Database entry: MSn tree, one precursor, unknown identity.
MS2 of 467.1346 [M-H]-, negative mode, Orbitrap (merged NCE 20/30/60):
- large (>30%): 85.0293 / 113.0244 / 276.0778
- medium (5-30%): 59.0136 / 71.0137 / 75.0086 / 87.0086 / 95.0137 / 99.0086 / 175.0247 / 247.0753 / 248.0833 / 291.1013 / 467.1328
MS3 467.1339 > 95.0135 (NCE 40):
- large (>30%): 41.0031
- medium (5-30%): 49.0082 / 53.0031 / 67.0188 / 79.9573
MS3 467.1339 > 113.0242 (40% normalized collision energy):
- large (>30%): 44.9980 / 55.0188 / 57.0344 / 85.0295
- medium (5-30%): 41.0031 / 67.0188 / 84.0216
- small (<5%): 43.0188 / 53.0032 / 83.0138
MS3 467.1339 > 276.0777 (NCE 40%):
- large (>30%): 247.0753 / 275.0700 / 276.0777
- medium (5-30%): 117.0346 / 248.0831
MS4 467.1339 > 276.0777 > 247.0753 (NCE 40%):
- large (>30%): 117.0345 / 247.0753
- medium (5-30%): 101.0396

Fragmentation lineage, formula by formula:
C25H23O9- -(C20H20O7)-> C5H3O2-
C25H23O9- -(C20H18O6)-> C5H5O3-
C25H23O9- -(C7H11O6)-> C18H12O3- -(CHO)-> C17H11O2-
Formula: C25H24O9
Smiles: OC1C(Oc2cc(-c3ccccc3)c(OC)c(O)c2-c2ccccc2)OC(C(=O)O)C(O)C1O
Name: Echoside B
Main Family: Streptomycetaceae
